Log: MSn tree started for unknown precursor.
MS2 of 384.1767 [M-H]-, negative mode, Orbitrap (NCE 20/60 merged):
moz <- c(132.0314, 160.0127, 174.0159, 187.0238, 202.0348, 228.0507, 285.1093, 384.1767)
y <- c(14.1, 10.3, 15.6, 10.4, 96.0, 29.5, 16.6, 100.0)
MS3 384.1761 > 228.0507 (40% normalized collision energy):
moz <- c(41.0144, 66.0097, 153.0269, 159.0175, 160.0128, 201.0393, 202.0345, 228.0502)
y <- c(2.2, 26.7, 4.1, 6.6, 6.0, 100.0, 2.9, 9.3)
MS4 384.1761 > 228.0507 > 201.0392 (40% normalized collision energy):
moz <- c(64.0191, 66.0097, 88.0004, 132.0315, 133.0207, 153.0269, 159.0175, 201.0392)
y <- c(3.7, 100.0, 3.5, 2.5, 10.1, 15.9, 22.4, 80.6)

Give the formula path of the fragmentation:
C16H21F3N7O- -(C8H16N2O)-> C8H5F3N5- -(CHN)-> C7H4F3N4-
FORMULA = C16H22F3N7O
SMILES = CCCNC(=O)CN1CCC(Nc2cc(C(F)(F)F)nc3ncnn23)CC1
